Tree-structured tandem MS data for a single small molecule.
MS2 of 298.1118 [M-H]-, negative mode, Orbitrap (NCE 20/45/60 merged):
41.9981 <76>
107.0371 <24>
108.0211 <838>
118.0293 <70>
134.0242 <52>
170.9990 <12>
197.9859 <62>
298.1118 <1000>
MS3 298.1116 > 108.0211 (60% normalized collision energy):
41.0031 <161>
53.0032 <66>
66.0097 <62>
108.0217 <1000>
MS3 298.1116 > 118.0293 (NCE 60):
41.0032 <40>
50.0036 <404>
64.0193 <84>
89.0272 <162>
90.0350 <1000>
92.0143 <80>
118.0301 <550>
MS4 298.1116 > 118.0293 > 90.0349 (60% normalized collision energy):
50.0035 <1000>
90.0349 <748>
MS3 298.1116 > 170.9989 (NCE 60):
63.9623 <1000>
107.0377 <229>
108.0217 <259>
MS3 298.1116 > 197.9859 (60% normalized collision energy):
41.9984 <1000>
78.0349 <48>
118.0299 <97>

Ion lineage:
C14H20NO4S- -(C8H15O)-> C6H5NO3S-
C14H20NO4S- -(C7H16)-> C7H4NO4S-
Formula	C14H21NO4S
Smiles	CCOc1ccc(S(=O)(=O)NC(=O)CC(C)(C)C)cc1
